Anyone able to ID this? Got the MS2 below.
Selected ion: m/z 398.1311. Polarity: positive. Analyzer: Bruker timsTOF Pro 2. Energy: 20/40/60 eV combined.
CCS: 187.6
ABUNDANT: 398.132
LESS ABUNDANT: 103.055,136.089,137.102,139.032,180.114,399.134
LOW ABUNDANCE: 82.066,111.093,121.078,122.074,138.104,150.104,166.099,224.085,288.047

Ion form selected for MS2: [M+H]+
Give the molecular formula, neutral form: C18H24ClN3O3S
Candidate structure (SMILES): Cc1nn(C)c(C)c1C1COCCN1S(=O)(=O)CCc1ccccc1Cl
